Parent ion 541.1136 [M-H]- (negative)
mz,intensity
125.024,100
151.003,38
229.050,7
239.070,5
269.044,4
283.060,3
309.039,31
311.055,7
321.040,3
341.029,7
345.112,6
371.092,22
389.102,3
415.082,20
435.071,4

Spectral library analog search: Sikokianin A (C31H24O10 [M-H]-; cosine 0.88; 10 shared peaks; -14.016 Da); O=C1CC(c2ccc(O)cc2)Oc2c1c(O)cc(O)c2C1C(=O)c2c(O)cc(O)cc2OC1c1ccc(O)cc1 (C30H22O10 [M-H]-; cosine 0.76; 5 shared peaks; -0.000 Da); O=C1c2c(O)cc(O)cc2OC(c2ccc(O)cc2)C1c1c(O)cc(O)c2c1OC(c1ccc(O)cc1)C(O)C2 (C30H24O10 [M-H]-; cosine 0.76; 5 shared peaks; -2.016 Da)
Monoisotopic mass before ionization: 542.1213
Proposed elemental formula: C30H22O10
The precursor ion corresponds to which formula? C30H21O10-
Formula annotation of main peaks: 415.082 C24H15O7-, 371.092 C23H15O5-, 341.029 C17H9O8-, 311.055 C17H11O6-, 309.039 C17H9O6-, 229.050 C13H9O4-, 151.003 C7H3O4-, 125.024 C6H5O3-
Compound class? Flavonoids / Biflavonoids and polyflavonoids
Classification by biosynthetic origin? Shikimates and Phenylpropanoids / Flavonoids
Can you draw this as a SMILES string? O=C1c2c(O)cc(O)cc2OC(c2ccc(O)cc2)C1C1C(=O)c2c(O)cc(O)cc2OC1c1ccc(O)cc1
Literature-reported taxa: Stellera chamaejasme, Wikstroemia sikokiana, Diphysa robinioides and others
Instrument: Orbitrap ID-X
Collision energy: NCE 30%
